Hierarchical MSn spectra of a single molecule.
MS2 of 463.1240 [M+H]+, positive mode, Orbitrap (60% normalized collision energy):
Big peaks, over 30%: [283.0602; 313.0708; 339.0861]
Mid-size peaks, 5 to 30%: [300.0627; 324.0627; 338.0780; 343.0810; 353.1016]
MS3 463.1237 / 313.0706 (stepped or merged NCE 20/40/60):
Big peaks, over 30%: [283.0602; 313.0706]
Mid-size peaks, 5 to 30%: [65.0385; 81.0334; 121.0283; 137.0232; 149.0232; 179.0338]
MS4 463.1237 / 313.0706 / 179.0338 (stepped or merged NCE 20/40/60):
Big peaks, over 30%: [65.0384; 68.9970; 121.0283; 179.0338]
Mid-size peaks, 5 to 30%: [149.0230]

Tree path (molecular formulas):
C22H23O11+, minus C5H10O5 gives C17H13O6+
{"formula": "C22H22O11", "class": "Phenylpropanoids and polyketides / Flavonoids", "np_class": "Shikimates and Phenylpropanoids / Flavonoids / Flavones", "name": "Swertiajaponin", "smiles": "c1c(OC)c(C2OC(CO)C(O)C(O)C2O)c(O)c2c(=O)cc(-c3ccc(O)c(O)c3)oc12"}
